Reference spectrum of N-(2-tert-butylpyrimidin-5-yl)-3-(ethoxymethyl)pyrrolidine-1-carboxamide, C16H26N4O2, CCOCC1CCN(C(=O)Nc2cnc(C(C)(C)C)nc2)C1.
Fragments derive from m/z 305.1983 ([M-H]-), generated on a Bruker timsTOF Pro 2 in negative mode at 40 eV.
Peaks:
120.022:4[C5H2N3O-] 150.104:12[C8H12N3-] 160.052:16[C8H6N3O-] 161.061:44 176.083:100[C9H10N3O-] 178.097:4 289.167:22[C15H21N4O2-] 305.200:28[C16H25N4O2-]
CCS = 188.6
